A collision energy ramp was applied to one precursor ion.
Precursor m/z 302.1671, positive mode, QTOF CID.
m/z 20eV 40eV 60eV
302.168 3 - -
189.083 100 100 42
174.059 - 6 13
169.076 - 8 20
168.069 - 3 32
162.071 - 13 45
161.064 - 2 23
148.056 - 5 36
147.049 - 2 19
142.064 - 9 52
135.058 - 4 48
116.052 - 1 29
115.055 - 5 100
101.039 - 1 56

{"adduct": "[M+H]+", "fragments": "189.083 C11H10FN2+, 174.059 C10H7FN2+, 169.076 C11H9N2+, 162.071 C10H9FN+, 161.064 C10H8FN+, 148.056 C9H7FN+, 147.049 C9H6FN+, 101.039 C8H5+", "formula": "C17H20FN3O", "smiles": "CC(NC(=O)C1(C)CCC1)c1ccc(-n2cccn2)c(F)c1"}
